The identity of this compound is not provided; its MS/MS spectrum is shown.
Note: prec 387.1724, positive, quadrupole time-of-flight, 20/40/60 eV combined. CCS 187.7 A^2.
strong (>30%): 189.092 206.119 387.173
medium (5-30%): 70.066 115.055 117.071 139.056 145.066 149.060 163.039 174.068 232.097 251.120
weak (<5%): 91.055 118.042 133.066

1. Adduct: [M+H]+
2. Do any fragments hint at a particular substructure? 70.066 = pyrrolinium (proline/pyrrolidine immonium)
3. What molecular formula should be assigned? C21H23FN2O4
4. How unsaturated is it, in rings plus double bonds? 11
5. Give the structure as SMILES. COc1cc(F)cc(CNC(=O)N2CCCC2c2cccc3c2OCCO3)c1
